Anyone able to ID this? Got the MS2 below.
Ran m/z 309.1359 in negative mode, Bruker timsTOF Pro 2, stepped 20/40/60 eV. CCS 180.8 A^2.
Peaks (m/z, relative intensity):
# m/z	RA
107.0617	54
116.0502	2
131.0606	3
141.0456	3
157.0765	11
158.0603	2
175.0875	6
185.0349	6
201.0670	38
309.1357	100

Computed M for [M-H]-: 309.1359 + 1.0073 = 310.1432
32 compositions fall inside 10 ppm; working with C17H18N4O2 (+0.6 ppm; RDBE 11).
Main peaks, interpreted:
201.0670 C11H9N2O2-, loss of C6H8N2
185.0349 C10H5N2O2-, loss of C7H12N2
175.0875 C10H11N2O-, loss of C7H6N2O
157.0765 C10H9N2-, loss of C7H8N2O2
107.0617 C6H7N2-, loss of C11H10N2O2
Compound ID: (1R,2R)-N1,N2-bis(3-methylpyridin-4-yl)cyclopropane-1,2-dicarboxamide; molecular formula C17H18N4O2; SMILES Cc1cnccc1NC(=O)C1CC1C(=O)Nc1ccncc1C
